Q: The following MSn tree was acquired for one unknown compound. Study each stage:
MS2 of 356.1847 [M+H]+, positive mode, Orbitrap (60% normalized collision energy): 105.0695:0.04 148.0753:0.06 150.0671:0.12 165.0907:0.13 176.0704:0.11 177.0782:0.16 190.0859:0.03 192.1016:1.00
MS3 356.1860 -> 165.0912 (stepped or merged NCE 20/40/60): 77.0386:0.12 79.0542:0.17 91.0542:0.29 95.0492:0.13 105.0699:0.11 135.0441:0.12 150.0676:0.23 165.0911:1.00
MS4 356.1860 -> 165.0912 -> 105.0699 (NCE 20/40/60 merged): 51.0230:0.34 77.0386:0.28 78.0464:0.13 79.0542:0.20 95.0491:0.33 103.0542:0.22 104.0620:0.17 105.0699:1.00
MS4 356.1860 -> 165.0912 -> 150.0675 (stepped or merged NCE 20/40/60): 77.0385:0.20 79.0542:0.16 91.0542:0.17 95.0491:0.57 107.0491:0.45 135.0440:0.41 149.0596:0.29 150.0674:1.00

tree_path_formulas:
C21H26NO4+ -(C11H13NO2)-> C10H13O2+ -(C2H4O2)-> C8H9+
C21H26NO4+ -(C11H13NO2)-> C10H13O2+ -(CH3)-> C9H10O2+
FORMULA	C21H25NO4
SMILES	COc1cc2c(cc1OC)C1Cc3ccc(OC)c(OC)c3CN1CC2
NAME	D-Tetrahydropalmatine
